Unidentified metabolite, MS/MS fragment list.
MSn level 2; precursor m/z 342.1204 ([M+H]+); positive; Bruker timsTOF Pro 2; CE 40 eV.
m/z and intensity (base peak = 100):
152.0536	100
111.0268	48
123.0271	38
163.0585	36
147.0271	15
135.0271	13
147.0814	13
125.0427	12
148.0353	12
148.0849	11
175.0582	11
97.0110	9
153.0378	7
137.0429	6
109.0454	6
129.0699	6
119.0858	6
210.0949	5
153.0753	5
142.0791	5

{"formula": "C16H23NO3S2", "smiles": "O=S(=O)(CC1CCC1)N1CCC2(CC1)OCCc1ccsc12", "name": "1-cyclobutylmethanesulfonyl-4',5'-dihydrospiro[piperidine-4,7'-thieno[2,3-c]pyran]"}
